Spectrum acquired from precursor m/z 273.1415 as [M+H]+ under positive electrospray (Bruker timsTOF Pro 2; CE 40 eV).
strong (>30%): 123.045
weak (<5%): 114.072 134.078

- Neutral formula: C13H18F2N2O2
- Annotate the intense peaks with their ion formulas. 123.045 C7H7O2+; 114.072 C6H9FN+
- Proposed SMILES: FC1(F)CNCCC1CNC(=O)c1oc(C)cc1C
